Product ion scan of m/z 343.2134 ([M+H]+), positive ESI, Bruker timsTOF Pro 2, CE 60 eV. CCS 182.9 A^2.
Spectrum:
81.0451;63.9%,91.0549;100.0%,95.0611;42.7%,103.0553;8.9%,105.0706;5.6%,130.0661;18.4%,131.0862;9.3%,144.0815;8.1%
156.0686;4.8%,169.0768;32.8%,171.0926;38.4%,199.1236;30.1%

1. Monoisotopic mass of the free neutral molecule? 342.2056
2. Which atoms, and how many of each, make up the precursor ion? C19H27N4O2+
3. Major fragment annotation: 199.1236 C13H15N2+; 105.0706 C8H9+; 103.0553 C8H7+; 95.0611 C5H7N2+; 91.0549 C7H7+; 81.0451 C4H5N2+
4. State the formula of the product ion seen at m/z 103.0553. C8H7+
5. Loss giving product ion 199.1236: C6H12N2O2
6. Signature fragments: 91.0549 = benzyl/tropylium
7. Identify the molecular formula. C19H26N4O2
8. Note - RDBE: 9
9. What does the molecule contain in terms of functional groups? urea, benzene ring, imidazole
10. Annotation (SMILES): O=C(NCc1nccn1CCCc1ccccc1)NCC1CCCO1
